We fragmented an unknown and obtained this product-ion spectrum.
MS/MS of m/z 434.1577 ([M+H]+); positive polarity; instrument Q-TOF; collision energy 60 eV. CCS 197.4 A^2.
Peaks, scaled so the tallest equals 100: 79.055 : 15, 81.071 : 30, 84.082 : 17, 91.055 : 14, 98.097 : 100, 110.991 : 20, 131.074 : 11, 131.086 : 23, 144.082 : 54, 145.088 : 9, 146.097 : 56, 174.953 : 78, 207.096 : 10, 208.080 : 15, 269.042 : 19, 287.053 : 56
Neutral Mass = 433.1494
Precursor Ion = C21H28N3O3S2+
Diagnostic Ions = 91.055 = benzyl/tropylium, 84.082 = tetrahydropyridinium (piperidine type)
Formula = C21H27N3O3S2
Smiles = CC1CN(S(=O)(=O)c2ccsc2C(=O)NCC2CCCCN2)Cc2ccccc21
